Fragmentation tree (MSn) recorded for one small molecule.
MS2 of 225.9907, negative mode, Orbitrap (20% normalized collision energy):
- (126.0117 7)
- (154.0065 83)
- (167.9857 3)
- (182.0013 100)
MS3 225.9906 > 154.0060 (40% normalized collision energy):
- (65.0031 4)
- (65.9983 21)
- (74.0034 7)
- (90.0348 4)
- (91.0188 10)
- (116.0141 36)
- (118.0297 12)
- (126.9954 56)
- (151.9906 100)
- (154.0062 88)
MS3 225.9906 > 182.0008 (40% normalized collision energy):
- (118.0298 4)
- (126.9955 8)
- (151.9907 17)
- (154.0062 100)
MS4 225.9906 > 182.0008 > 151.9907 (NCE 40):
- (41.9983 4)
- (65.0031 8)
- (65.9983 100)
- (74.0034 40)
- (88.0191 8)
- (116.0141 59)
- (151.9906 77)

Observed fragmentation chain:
C9H5ClNO4- -(C2O3)-> C7H5ClNO-
C9H5ClNO4- -(CO2)-> C8H5ClNO2- -(CH2O)-> C7H3ClNO-
By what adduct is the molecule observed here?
[M-H]-
Which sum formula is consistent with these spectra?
C9H6ClNO4
Predicted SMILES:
O=C(O)Cn1c(=O)oc2ccc(Cl)cc21
What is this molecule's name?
(5-Chloro-2-oxo-benzooxazol-3-yl)-acetic acid
